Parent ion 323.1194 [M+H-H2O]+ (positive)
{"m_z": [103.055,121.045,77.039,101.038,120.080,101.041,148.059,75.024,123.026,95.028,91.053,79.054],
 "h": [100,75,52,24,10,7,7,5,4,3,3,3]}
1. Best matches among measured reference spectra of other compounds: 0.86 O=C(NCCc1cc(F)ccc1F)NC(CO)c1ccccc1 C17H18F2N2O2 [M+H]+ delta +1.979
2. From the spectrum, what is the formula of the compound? C19H17FN2O3
3. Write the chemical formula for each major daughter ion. 148.059 C9H7FN+; 103.055 C8H7+; 77.039 C6H5+
4. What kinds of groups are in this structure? amide; alcohol; benzene ring; aryl fluoride
5. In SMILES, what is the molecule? O=C(Cc1coc(-c2ccc(F)cc2)n1)NC(CO)c1ccccc1
6. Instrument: Bruker timsTOF Pro 2
7. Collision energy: 60 eV
8. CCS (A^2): 173.6
